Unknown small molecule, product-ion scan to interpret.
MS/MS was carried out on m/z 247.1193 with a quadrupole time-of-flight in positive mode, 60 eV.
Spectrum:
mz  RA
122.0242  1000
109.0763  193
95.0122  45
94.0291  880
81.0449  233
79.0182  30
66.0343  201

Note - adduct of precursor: [M+H]+
What's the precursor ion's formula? C12H15N4O2+
Key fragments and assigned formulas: 122.0242 C6H4NO2+; 109.0763 C6H9N2+; 94.0291 C5H4NO+; 81.0449 C4H5N2+; 66.0343 C4H4N+
MolecularFormula: C12H14N4O2
DBE: 8
Which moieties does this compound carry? amide; phenol; pyridine; pyrazole
Structure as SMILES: O=C(NCCCn1cccn1)c1ccc(O)nc1
